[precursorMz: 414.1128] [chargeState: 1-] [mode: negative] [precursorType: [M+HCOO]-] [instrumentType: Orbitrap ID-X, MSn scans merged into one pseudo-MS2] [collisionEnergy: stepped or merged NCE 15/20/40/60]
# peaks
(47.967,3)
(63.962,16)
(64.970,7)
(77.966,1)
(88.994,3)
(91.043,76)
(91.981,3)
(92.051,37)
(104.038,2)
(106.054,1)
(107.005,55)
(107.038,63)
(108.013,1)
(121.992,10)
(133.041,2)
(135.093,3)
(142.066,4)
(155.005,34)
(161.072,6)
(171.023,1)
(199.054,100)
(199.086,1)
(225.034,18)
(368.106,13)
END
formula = C19H19N3O3S
fragments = 199.054 C8H11N2O2S-; 107.005 C2H5NO2S-; 91.043 C6H5N-
groups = sulfonamide, urea, benzene ring
name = N-ethyl-4-[(naphthalen-1-ylcarbamoyl)amino]benzenesulfonamide
smiles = CCNS(=O)(=O)c1ccc(NC(=O)Nc2cccc3ccccc23)cc1
